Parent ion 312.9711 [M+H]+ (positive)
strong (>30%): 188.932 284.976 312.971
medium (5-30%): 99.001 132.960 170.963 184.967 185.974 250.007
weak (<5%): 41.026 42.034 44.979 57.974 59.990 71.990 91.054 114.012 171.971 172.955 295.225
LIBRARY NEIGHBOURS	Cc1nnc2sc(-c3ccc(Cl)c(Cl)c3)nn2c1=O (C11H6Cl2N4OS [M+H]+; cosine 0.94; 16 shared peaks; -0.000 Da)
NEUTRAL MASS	311.9639
CANDIDATE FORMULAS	C7H11Cl2FO6S (+0.3 ppm), C11H6Cl2N4OS (-0.4 ppm), C6H9Cl2F2N2O4P (-2.2 ppm); 33 CHNOPSFCl formulas within 5 ppm
FORMULA	C11H6Cl2N4OS
FRAGMENTS	284.976 C10H7Cl2N4S+, 250.007 C10H7ClN4S+
GROUPS	benzene ring; aryl chloride
SMILES	Cc1nnc2sc(-c3ccc(Cl)cc3Cl)nn2c1=O
INSTRUMENT	Orbitrap ID-X
COLLISION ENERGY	stepped or merged NCE 20/30/60
